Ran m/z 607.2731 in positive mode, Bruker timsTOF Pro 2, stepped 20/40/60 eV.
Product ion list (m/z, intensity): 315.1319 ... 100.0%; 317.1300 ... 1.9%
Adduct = [2M+Na]+
Formula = C15H20N2O4
Fragments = 315.1319 C15H20N2NaO4+
